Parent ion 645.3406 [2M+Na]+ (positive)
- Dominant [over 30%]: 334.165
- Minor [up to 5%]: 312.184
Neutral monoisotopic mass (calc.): 311.1746. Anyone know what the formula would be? C17H21N5O. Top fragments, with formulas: 334.165 C17H21N5NaO+. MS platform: Bruker timsTOF Pro 2. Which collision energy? 20/40/60 eV combined. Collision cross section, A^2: 240.9.
